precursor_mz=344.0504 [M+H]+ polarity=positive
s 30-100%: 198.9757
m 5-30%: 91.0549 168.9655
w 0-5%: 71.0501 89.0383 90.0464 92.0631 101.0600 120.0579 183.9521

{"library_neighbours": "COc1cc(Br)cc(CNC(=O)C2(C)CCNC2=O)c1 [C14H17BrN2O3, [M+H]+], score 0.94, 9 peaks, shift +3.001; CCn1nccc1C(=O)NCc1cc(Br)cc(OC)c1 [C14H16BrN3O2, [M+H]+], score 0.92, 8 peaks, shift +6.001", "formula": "C14H18BrNO4", "precursor_ion": "C14H19BrNO4+", "fragments": "198.9757 C8H8BrO+, 168.9655 C7H6Br+, 101.0600 C5H9O2+, 91.0549 C7H7+, 71.0501 C4H7O+", "smiles": "COc1cc(Br)cc(CNC(=O)C2(OC)CCOC2)c1", "instrument": "Bruker timsTOF Pro 2", "collision_energy": "40 eV"}
